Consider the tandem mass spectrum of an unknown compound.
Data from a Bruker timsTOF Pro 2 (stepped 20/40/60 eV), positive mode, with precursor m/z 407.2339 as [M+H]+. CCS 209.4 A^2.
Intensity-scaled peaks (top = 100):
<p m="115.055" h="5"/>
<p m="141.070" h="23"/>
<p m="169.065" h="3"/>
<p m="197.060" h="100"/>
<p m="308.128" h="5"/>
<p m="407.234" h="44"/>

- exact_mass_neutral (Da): 406.2256
- What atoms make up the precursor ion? C25H31N2O3+
- What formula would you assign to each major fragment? 308.128 C19H18NO3+; 197.060 C13H9O2+; 141.070 C11H9+
- Calculated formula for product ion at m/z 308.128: C19H18NO3+
- Neutral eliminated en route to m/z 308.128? C6H13N
- Composition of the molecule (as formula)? C25H30N2O3
- Compute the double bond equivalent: 12
- Functional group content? amide, benzene ring, piperidine
- Connectivity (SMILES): O=C(c1ccc(Oc2ccccc2)cc1)N1CCC(C(=O)N2CCCCCC2)CC1
